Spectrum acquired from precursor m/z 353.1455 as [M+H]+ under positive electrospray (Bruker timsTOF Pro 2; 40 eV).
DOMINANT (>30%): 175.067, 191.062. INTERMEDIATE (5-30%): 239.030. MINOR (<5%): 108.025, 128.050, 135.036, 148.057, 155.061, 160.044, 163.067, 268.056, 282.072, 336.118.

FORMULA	C16H21FN4O2S
SMILES	Cc1cnn(-c2ccc(S(=O)(=O)N3CCC(N)CC3C)cc2F)c1
